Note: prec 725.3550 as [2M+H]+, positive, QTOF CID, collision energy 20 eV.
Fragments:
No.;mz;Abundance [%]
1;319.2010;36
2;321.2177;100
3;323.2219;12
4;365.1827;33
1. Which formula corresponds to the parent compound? C21H22N4O2
2. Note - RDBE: 13
